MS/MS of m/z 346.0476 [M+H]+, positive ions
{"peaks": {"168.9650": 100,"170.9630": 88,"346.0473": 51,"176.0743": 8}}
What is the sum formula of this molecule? C14H20BrNO2S
Which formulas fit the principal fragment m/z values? 176.0743 C7H14NO2S+, 168.9650 C7H6Br+
For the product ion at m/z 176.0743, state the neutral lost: C7H7Br
How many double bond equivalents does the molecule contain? 5
Structure, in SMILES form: CCCN(Cc1ccccc1Br)C1CCS(=O)(=O)C1
Instrument: Bruker timsTOF Pro 2
Collision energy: 20 eV
Collision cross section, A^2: 164.4
